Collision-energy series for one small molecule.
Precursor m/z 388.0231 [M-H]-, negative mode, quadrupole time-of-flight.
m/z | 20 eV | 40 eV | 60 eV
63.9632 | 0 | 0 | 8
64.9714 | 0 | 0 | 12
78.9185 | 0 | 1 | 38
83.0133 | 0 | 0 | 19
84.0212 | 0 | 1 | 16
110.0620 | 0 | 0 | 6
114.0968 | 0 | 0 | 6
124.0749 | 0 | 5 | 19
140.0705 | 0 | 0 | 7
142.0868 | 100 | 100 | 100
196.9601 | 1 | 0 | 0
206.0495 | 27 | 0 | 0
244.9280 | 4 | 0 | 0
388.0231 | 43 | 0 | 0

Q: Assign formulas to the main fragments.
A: 206.0495 C7H12NO4S-; 142.0868 C7H12NO2-; 124.0749 C7H10NO-; 84.0212 C4H4O2-; 83.0133 C4H3O2-; 78.9185 Br-; 64.9714 HO2S-
Q: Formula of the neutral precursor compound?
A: C15H20BrNO4S
Q: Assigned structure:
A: S(=O)(=O)(CCc1ccccc1Br)N1CCCC(CC(=O)O)C1
Q: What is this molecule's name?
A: 2-{1-[2-(2-bromophenyl)ethanesulfonyl]piperidin-3-yl}acetic acid
